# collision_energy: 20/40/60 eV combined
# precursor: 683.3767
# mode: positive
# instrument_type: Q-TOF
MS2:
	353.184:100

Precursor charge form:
[2M+Na]+
Best-fit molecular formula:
C19H26N2O3
